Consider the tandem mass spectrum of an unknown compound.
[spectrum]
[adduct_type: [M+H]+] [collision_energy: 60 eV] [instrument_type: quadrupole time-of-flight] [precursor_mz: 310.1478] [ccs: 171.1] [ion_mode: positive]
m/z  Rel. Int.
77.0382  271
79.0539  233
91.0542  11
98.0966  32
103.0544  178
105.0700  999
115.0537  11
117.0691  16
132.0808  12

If [M+H]+ is correct, the neutral compound is 310.1478 - 1.0073 = 309.1405 Da.
Formula: C16H23NO3S, +2.1 ppm, RDBE 6 (one of 25 candidates at 10 ppm).
Main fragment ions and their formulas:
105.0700 C8H9+, loss of C8H15NO3S
103.0544 C8H7+, loss of C8H17NO3S
98.0966 C6H12N+, loss of C10H12O3S
79.0539 C6H7+, loss of C10H17NO3S
77.0382 C6H5+, loss of C10H19NO3S; phenyl
Record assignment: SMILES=CCCN(C(=O)Cc1ccccc1C)C1CCS(=O)(=O)C1; formula=C16H23NO3S
